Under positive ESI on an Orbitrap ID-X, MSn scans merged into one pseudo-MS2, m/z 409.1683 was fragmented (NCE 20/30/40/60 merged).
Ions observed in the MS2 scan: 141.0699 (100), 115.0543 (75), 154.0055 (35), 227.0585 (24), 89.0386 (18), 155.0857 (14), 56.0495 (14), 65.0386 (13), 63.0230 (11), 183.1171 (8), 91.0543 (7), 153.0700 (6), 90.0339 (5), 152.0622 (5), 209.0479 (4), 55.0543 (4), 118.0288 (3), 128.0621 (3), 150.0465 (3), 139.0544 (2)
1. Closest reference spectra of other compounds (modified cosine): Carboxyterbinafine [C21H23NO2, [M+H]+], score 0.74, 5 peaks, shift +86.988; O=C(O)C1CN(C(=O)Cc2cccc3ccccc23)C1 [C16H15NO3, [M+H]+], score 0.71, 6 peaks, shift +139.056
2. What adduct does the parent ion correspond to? [M+H]+
3. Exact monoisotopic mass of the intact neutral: 408.1605
4. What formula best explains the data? C24H25ClN2O2
5. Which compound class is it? Benzenoids / Naphthalenes
6. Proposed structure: CC(C)(Cc1ccc2ccccc2c1)NCC(O)COc1cccc(Cl)c1C#N
